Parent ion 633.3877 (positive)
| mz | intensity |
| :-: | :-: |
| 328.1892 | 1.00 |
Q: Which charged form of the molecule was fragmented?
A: [2M+Na]+
Q: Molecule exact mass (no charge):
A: 305.1991
Q: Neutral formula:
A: C18H27NO3
Q: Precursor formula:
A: C36H54N2NaO6+
Q: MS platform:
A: Bruker timsTOF Pro 2
Q: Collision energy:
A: 40 eV
Q: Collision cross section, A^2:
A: 252.4
